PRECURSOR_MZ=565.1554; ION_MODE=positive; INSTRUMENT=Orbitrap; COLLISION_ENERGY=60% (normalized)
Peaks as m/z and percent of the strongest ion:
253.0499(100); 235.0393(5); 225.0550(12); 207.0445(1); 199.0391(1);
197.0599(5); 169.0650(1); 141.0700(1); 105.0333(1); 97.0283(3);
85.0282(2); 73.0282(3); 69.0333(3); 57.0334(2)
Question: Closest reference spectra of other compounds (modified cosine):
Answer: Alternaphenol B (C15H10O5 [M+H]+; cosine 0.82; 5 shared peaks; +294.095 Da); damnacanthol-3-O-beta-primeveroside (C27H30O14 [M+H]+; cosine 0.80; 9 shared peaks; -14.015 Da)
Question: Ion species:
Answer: [M+H]+
Question: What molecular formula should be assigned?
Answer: C26H28O14
Question: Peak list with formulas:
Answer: 253.0499 C15H9O4+; 235.0393 C15H7O3+; 225.0550 C14H9O3+; 197.0599 C13H9O2+; 69.0333 C4H5O+
Question: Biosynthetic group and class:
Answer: Polyketides; Polycyclic aromatic polyketides
Question: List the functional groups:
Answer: ketone, phenol, alcohol, glycoside, benzene ring
Question: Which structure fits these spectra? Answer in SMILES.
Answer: O=C1c2ccccc2C(=O)c2c1cc(OC1OC(COC3OCC(O)C(O)C3O)C(O)C(O)C1O)c(CO)c2O
Question: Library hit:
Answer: Lucidin-3-O-primveroside
